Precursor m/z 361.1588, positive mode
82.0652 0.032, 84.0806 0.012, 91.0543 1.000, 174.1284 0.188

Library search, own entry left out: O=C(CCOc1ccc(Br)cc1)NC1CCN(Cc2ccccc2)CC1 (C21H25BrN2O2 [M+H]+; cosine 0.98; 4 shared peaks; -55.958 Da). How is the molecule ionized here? [M+H]+. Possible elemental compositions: C19H24N2O3S (+2.1 ppm), C17H21FN6S (-4.8 ppm), C12H27ClFN4O3P (+6.1 ppm); 86 CHNOPSFCl formulas within 10 ppm. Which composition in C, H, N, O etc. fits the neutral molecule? C19H24N2O3S. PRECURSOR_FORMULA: C19H25N2O3S+. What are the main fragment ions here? 174.1284 C12H16N+, 91.0543 C7H7+, 82.0652 C5H8N+. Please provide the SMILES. COc1ccccc1S(=O)(=O)NC1CCN(Cc2ccccc2)CC1. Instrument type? Bruker timsTOF Pro 2. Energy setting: 40 eV. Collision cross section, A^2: 181.8.
